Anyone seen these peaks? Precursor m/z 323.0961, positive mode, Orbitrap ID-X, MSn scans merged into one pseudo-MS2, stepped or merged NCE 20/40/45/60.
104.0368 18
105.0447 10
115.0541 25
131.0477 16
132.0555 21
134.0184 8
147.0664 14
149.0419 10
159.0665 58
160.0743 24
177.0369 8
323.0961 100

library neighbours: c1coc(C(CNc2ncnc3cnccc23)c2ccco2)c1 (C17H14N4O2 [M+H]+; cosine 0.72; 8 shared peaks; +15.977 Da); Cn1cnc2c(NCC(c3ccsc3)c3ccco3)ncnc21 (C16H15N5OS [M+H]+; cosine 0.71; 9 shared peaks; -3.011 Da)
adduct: [M+H]+
candidate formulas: C17H14N4OS (0.0 ppm), C10H11FN10S (+4.8 ppm), C14H20F2O2S2 (+4.8 ppm); 33 CHNOPSFCl formulas within 5 ppm
formula: C17H14N4OS
fragments: 160.0743 C8H8N4+, 159.0665 C8H7N4+, 132.0555 C7H6N3+
groups: pyridine; furan; thiophene; pyrimidine
smiles: c1coc(C(CNc2ncnc3ncccc23)c2ccsc2)c1
